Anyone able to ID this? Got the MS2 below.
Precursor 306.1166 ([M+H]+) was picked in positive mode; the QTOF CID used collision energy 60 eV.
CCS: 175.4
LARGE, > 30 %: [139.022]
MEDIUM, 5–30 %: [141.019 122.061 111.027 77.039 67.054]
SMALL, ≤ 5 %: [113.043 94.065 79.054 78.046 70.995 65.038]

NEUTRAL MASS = 305.1086
FRAGMENTS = 139.022 C7H7OS+; 122.061 C7H8NO+; 77.039 C6H5+
FORMULA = C16H19NO3S
SMILES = C(=O)(Nc1cc(OC)c(OC)cc1C)c1cc(C)c(C)s1
